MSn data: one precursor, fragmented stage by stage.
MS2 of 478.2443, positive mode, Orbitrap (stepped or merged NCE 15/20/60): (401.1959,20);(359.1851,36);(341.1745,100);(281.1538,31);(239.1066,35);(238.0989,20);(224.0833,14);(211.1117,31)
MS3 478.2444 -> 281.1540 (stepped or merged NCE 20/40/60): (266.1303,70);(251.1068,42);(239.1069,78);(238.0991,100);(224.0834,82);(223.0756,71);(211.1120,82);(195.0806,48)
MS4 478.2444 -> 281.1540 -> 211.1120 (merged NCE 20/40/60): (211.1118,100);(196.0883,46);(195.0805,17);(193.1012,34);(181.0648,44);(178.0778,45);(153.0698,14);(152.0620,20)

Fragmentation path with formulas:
C25H36NO8+ -(C6H15NO6)-> C19H21O2+ -(C4H6O)-> C15H15O+
adduct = [M+NH4]+
formula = C25H32O8
class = Diterpenoids
smiles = COC(=O)C1(C)CCC(OC(C)=O)C2(C)c3c(O)cc(C(C)C)cc3C(=O)C(OC(C)=O)C12
